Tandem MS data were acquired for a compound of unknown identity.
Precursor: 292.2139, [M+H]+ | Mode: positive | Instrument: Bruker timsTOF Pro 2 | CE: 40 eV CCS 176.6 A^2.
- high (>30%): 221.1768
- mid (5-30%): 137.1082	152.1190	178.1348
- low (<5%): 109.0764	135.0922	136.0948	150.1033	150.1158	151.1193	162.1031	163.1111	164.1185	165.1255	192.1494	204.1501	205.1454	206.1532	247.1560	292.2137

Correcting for [M+H]+, the parent compound comes out at 292.2139 - 1.0073 = 291.2066 Da.
Formula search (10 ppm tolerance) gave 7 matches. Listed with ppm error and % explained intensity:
C12H26FN5O2 -1.5 ppm, 6%
C15H25N5O +2.4 ppm, 96%
C13H30N3O2P -3.2 ppm, 63%
C14H30ClN3O -3.8 ppm, 62%
C14H29NO5 +7.0 ppm, 62%
C15H25N5O accounts for the largest share of fragment intensity and is selected (+2.4 ppm, RDBE 6).
Major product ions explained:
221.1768 C12H21N4+, loss of C3H5NO
178.1348 C10H16N3+, loss of C5H10N2O
164.1185 C9H14N3+, loss of C6H12N2O
152.1190 C8H14N3+, loss of C7H12N2O
137.1082 C8H13N2+, loss of C7H13N3O
Which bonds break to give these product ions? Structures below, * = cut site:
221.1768 *N1CCN(c2cc(C)nc(C(C)C)n2)CC1
152.1190 *N(*)c1cc(C)nc(C(C)C)n1
137.1082 *c1cc(C)nc(C(C)C)n1
Record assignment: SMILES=C1CN(C(=O)NCC)CCN1c1cc(C)nc(C(C)C)n1; formula=C15H25N5O
